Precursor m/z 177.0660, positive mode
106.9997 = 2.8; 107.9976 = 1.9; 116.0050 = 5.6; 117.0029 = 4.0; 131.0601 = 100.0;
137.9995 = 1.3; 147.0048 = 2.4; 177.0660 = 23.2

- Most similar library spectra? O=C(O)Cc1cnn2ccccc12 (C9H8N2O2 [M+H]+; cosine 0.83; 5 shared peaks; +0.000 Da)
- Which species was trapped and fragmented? [M+H]+
- Which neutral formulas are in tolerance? C9H8N2O2 (+0.8 ppm)
- What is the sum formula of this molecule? C9H8N2O2
- Note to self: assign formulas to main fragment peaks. 131.0601 C8H7N2+
- Index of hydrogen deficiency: 7
- SMILES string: O=C(O)Cc1[nH]nc2ccccc12
- Name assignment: 2-(1H-indazol-3-yl)acetic acid
- Instrument: Orbitrap ID-X
- CE: NCE 15%
